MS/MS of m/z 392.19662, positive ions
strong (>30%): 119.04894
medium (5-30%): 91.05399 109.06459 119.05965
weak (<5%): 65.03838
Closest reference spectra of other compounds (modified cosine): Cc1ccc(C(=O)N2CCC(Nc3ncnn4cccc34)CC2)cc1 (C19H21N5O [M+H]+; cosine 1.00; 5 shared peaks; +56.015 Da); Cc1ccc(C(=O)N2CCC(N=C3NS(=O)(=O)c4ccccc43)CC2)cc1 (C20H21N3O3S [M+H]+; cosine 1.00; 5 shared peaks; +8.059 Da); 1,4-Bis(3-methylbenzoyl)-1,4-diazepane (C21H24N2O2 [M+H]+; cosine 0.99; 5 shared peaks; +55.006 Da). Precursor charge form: [M+H]+. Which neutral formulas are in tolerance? C23H25N3O3 (-0.6 ppm), C11H25F4N9S (+0.9 ppm), C15H27ClFN7O2 (-1.4 ppm), C16H30F4NO3P (-1.5 ppm); 37 CHNOPSFCl formulas within 5 ppm. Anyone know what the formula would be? C23H25N3O3. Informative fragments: 91.05399 = benzyl/tropylium. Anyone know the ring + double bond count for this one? 13. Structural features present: amide, lactam, benzene ring, piperidine. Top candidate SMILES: Cc1ccc(C(=O)N2CCC(NC(=O)Cc3ccc4c(c3)NC(=O)C4)CC2)cc1. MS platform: Orbitrap ID-X. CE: NCE 60.
